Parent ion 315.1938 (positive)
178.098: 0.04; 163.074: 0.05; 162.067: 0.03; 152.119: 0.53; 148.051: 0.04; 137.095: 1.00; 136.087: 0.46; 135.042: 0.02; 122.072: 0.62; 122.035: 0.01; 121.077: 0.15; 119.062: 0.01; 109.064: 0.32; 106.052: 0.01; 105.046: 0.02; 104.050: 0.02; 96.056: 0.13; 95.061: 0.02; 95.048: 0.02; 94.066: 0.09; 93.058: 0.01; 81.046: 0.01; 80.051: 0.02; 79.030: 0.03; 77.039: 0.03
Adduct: [M+H]+
Formula: C16H22N6O
Fragments: 178.098 C9H12N3O+, 152.119 C8H14N3+, 148.051 C7H6N3O+, 136.087 C7H10N3+, 122.072 C6H8N3+, 121.077 C7H9N2+, 96.056 C4H6N3+, 94.066 C6H8N+
Smiles: CC(C)(C)c1ccc(NC(=O)NC2CCc3[nH]ncc3C2)nn1
Instrument: Bruker timsTOF Pro 2
Collision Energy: 60 eV
Ccs: 187.1
